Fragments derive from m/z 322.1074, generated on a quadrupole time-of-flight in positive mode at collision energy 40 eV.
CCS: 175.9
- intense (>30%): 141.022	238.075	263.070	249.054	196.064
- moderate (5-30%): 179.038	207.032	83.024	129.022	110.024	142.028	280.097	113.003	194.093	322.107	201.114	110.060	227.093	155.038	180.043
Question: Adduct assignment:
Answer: [M+H]+
Question: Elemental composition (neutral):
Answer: C14H16ClN5O2
Question: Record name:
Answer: N-[1-(3-chloropyridin-4-yl)-3-(3-methyl-1,2,4-oxadiazol-5-yl)pyrrolidin-3-yl]acetamide
Question: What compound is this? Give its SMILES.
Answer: CC(=O)NC1(c2nc(C)no2)CCN(c2ccncc2Cl)C1
